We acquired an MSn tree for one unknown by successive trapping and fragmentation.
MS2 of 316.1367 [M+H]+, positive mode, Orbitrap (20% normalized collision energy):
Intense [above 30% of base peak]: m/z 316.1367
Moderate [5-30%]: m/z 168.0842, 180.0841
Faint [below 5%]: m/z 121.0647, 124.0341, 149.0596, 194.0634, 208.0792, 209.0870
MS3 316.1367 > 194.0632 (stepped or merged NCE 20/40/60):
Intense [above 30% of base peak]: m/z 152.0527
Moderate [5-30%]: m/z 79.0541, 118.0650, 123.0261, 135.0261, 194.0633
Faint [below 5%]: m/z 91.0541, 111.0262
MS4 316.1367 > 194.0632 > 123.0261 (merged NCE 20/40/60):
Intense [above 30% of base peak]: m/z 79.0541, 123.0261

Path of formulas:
C18H22NO2S+ -(C8H10O)-> C10H12NOS+ -(C3H5NO)-> C7H7S+
formula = C18H21NO2S
smiles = c1ccc(OCC(=O)N2CCC(c3ccsc3)CC2)c(C)c1
